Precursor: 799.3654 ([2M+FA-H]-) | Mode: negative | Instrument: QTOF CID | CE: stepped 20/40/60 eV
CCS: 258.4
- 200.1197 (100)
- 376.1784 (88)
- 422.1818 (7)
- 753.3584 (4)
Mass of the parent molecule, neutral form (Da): 377.1852. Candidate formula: C21H23N5O2. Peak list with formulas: 376.1784 C21H22N5O2-; 200.1197 C12H14N3-. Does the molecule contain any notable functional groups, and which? amide; urea; benzene ring; piperidine; imidazole. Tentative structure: NC(=O)c1ccc(CNC(=O)N2CCC(c3nc4ccccc4[nH]3)CC2)cc1.
